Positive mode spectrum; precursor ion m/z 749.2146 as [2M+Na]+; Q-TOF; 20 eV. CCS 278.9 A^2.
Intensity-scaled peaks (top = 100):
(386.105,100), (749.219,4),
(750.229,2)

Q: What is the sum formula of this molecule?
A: C19H14FN5O2
